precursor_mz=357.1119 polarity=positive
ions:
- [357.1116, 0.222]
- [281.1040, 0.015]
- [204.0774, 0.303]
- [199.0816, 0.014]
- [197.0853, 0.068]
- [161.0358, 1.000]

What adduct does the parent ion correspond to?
[M+H]+
Provide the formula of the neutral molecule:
C18H17ClN4O2
Determine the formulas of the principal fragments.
204.0774 C10H10N3O2+, 197.0853 C10H14ClN2+
Structure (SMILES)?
O=C(c1ccc2[nH]c(=O)[nH]c2c1)N1CCNC(c2ccccc2Cl)C1
MS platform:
Bruker timsTOF Pro 2
Energy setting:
20 eV
CCS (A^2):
188.3
